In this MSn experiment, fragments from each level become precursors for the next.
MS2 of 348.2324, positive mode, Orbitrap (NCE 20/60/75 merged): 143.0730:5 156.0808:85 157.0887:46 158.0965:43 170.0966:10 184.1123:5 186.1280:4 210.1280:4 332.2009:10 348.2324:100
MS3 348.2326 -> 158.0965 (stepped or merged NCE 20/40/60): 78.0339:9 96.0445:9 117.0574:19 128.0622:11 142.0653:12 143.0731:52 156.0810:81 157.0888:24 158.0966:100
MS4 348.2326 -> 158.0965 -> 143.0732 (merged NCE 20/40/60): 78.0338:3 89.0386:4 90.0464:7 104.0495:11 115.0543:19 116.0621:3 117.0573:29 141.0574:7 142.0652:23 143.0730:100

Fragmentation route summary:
C24H30NO+ -(C13H18O)-> C11H12N+ -(CH3)-> C10H9N+
{"adduct": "[M+H]+", "formula": "C24H29NO", "class": "Androstane steroids", "smiles": "C1CC2=CC(=O)CCC2(C)C2CCC3(C)C(c4cccnc4)=CCC3C12"}
